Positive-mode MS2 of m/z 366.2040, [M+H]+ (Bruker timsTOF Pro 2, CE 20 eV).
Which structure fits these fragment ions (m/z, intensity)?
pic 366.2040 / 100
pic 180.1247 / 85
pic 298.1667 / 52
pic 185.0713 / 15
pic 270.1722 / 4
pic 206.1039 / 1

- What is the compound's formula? C19H23N7O
- Major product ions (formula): 298.1667 C16H20N5O+; 270.1722 C15H20N5+; 185.0713 C11H9N2O+; 180.1247 C8H14N5+
- Give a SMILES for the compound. c1cc(Cn2cccn2)ccc1C(=O)N1CCC(c2nc(=N)n(C)[nH]2)CC1
- Common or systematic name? 2-methyl-5-(1-{4-[(1H-pyrazol-1-yl)methyl]benzoyl}piperidin-4-yl)-2,3-dihydro-1H-1,2,4-triazol-3-imine
